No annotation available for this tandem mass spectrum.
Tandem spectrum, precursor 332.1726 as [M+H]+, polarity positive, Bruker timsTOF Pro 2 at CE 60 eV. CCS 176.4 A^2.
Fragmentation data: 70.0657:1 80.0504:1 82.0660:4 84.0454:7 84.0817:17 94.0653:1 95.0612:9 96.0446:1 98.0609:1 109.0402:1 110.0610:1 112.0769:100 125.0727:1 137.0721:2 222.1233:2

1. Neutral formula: C16H21N5O3
2. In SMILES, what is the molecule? CC1CN(Cc2nc(C3CC3)no2)CC(c2nc(C3CC3)no2)O1
